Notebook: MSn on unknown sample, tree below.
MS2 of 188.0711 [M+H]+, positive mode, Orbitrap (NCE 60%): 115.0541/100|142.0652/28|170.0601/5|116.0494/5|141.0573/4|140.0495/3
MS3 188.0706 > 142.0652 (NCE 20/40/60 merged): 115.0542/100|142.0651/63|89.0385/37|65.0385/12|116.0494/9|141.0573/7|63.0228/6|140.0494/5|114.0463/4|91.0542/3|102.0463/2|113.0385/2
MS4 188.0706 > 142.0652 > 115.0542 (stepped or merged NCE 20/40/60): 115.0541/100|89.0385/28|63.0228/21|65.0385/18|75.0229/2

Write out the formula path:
C11H10NO2+ -(CH2O2)-> C10H8N+ -(CHN)-> C9H7+
Q: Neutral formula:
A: C11H9NO2
Q: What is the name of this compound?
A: 2-methylquinoline-8-carboxylic Acid
Q: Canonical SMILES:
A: Cc1ccc2cccc(C(=O)O)c2n1
